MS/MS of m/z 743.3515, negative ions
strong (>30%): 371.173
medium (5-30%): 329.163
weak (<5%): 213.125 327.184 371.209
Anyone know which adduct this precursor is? [2M-H]-. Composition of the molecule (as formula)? C19H24N4O4. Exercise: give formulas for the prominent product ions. 329.163 C17H21N4O3-, 327.184 C18H23N4O2-. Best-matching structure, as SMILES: CC(=O)N(CC(=O)O)C1CCCN(C(=O)Cc2cn3ccccc3n2)CC1. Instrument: Bruker timsTOF Pro 2. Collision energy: 40 eV. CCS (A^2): 257.3.
